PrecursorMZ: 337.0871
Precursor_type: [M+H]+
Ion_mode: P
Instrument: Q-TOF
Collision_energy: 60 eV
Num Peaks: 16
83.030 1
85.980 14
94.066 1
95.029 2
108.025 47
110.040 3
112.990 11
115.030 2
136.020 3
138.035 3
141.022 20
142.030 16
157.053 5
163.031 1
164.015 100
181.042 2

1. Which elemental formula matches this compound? C15H14ClFN4O2
2. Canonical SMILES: CC(C)c1ncc(Cl)c(C(=O)Nc2ccc(C(N)=O)c(F)c2)n1
